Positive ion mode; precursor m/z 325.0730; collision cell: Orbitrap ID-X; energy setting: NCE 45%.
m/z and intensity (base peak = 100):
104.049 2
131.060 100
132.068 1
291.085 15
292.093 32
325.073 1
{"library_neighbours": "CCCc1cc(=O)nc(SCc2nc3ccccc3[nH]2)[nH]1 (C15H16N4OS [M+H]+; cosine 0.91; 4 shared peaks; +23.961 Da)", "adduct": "[M+H]+", "neutral_mass": "324.0657", "candidate_formulas": "C14H11F3N4S (+0.2 ppm), C17H13N2O3P (-2.0 ppm), C12H18Cl2N2O4 (+4.2 ppm); 47 CHNOPSFCl formulas within 5 ppm", "formula": "C14H11F3N4S", "fragments": "131.060 C8H7N2+", "rdbe": "10", "groups": "thioether, benzene ring, imidazole, pyrimidine, trifluoromethyl", "smiles": "Cc1cc(C(F)(F)F)nc(SCc2nc3ccccc3[nH]2)n1"}
